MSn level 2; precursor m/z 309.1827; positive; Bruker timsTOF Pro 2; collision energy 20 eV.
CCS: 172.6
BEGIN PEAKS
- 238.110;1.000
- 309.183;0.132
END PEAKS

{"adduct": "[M+H]+", "neutral_mass": "308.1749", "formula": "C17H20N6", "fragments": "238.110 C13H12N5+", "smiles": "c1ccc(C(CNc2ncnc3[nH]ncc23)N2CCCC2)cc1"}
